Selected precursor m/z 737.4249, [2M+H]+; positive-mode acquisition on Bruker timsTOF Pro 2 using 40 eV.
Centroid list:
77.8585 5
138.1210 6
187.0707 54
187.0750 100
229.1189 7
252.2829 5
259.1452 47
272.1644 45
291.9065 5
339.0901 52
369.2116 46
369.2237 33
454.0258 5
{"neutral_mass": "368.2100", "formula": "C22H28N2O3", "groups": "amide; benzene ring", "smiles": "c1(C)onc(C)c1CN(C)C(=O)C1CC12CCOc1ccc(C(C)C)cc12"}
